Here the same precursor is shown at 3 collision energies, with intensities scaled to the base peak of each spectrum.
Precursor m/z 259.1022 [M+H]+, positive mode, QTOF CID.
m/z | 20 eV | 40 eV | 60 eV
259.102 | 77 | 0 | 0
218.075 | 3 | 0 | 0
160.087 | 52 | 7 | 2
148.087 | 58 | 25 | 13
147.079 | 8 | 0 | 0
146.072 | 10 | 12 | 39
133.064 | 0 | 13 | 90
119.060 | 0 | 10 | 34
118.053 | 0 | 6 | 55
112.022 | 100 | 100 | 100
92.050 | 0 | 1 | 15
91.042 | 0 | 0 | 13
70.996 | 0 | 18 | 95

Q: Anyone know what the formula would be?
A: C13H14N4S
Q: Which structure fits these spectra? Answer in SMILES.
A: Cc1ncc(CN(C)c2nc3ccccc3[nH]2)s1
